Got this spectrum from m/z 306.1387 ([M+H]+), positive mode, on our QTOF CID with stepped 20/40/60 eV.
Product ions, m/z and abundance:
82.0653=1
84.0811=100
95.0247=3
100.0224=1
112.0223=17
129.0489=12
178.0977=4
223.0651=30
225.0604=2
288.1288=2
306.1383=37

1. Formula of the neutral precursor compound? C14H19N5OS
2. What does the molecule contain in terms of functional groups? amide; secondary amine; piperidine; pyrazole; thiazole
3. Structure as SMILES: O=C(NCCc1nccs1)c1ccn(C2CCCNC2)n1
